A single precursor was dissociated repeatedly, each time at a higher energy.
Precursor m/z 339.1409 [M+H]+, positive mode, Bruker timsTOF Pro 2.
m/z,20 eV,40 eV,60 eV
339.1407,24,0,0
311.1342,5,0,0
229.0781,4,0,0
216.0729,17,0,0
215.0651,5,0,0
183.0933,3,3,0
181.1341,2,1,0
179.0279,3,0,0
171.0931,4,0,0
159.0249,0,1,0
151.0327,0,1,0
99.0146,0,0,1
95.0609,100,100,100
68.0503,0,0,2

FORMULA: C14H19FN6OS
SMILES: c1(C(=O)N(C)CC2CC(F)CN2Cc2ccnn2C)cnns1
